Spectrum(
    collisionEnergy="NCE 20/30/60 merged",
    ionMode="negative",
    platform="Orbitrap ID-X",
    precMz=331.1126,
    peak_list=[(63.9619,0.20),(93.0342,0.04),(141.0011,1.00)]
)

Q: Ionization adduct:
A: [M-H]-
Q: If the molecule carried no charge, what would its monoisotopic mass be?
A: 332.1195
Q: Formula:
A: C17H20N2O3S
Q: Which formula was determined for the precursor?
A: C17H19N2O3S-
Q: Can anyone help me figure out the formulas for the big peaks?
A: 141.0011 C6H5O2S-, 93.0342 C6H5O-, 63.9619 O2S-
Q: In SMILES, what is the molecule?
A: CCCCOc1ccc(C=NNS(=O)(=O)c2ccccc2)cc1
